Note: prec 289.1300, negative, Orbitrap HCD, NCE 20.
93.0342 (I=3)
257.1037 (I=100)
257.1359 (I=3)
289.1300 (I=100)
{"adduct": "[M-H]-", "formula": "C14H18N4O3", "precursor_ion": "C14H17N4O3-", "fragments": "257.1037 C13H13N4O2-; 93.0342 C6H5O-", "rdbe": "8", "smiles": "C(CNC(=O)c1ccnc2nc[nH]c12)C(C)(C)C(=O)OC"}
